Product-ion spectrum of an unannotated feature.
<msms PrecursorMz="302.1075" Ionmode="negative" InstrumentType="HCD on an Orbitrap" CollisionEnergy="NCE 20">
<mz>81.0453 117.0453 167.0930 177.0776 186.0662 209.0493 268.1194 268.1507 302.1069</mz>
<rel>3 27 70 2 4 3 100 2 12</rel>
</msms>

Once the [M-H]- adduct is accounted for, M = 302.1075 + 1.0073 = 303.1148 Da.
Q: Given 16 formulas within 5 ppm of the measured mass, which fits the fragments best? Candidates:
C10H22FNO6S -1.4 ppm, 47%
C11H15F2N5O3 +1.6 ppm, 48%
C14H17N5OS -2.0 ppm, 99%
best_formula=C14H17N5OS ppm_error=-2.0 rdbe=9
Proposed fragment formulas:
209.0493 C8H9N4OS-, loss of C6H7N
167.0930 C7H11N4O-, loss of C7H5NS
117.0453 C7H5N2-, loss of C7H11N3OS
81.0453 C4H5N2-, loss of C10H11N3OS
What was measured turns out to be Cc1cnn(CCC(=O)NNC(=S)Nc2ccccc2)c1, i.e. C14H17N5OS.
